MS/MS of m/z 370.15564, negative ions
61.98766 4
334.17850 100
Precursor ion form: [M+Cl]-
Best-fit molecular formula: C18H21N7
Give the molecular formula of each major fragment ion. 334.17850 C18H20N7-
Which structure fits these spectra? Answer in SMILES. c1nc(C2CCC2)cc(N2CCN(c3ncnc4cc[nH]c34)CC2)n1
Instrument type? Orbitrap ID-X
Which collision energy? 20% (normalized)
